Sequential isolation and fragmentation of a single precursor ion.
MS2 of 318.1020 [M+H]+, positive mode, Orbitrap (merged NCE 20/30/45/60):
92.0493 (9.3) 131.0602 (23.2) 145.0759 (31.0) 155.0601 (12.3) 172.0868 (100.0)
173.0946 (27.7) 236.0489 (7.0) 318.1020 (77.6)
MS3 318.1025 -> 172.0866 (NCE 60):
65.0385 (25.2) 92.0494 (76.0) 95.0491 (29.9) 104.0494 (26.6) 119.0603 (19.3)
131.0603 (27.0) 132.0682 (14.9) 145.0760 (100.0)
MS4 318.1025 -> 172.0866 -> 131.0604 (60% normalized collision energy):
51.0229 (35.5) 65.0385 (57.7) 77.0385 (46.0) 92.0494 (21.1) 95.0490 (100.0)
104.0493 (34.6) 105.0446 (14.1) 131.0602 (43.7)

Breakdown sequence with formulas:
C14H16N5O2S+ -(C4H6N2O2S)-> C10H10N3+ -(C2H3N)-> C8H7N2+
Formula: C14H15N5O2S
Smiles: Cc1cc(NS(=O)(=O)c2cnn(C)c2)n(-c2ccccc2)n1
